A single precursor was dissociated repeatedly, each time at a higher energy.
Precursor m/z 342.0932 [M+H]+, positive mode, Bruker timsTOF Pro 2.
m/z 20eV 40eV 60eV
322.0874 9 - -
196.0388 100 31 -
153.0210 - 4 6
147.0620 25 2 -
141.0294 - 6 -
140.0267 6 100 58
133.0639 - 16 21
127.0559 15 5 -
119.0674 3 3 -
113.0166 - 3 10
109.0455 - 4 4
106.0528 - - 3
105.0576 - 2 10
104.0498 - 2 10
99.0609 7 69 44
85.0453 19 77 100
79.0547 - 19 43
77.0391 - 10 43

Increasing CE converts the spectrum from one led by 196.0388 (C7H7ClN5+) to one led by 85.0453 (C5H6F+).
Formula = C14H14ClF2N5O
Smiles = O=C(CC1CCC(F)(F)C1)Nc1cc(Cl)ccc1-c1nnn[nH]1
